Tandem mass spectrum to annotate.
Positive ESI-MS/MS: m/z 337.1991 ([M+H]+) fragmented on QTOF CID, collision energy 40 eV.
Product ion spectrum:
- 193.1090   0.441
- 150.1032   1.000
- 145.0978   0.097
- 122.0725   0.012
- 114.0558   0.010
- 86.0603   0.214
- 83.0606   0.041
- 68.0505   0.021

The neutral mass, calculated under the [M+H]+ assumption, is 337.1991 - 1.0073 = 336.1918 Da.
The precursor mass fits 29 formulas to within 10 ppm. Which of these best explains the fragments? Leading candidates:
C12H25FN6O4 -0.9 ppm, 100%
C15H24N6O3 +2.5 ppm, 100%
C13H21FN10 -4.9 ppm, 94%
C15H24F4N4 -5.6 ppm, 94%
C20H24N4O -9.5 ppm, 94%
Coverage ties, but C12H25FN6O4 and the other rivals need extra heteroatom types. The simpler C15H24N6O3 is right (+2.5 ppm; RDBE 7).
How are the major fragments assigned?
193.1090 C9H13N4O+, loss of C6H12N2O2
150.1032 C8H12N3+, loss of C7H13N3O3
145.0978 C6H13N2O2+, loss of C9H12N4O
86.0603 C4H8NO+, loss of C11H17N5O2
83.0606 C4H7N2+, loss of C11H18N4O3
Assign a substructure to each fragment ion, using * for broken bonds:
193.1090 *C(=O)NC1CCCn2nc(CC)nc21
150.1032 *C1CCCn2nc(CC)nc21
145.0978 *N1CCOC(C(=O)NC)C1
So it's CCc1nc2n(n1)CCCC2NC(=O)N1CCOC(C(=O)NC)C1, which fits C15H24N6O3.
